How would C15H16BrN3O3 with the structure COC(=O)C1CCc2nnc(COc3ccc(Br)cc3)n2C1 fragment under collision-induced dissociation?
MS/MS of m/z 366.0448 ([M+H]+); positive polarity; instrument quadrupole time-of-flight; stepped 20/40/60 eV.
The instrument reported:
134.072 42 C7H8N3+
136.088 999 C7H10N3+
180.077 20 C8H10N3O2+
194.093 53 C9H12N3O2+
195.101 692
287.127 24 C15H17N3O3+
366.045 872 C15H17BrN3O3+
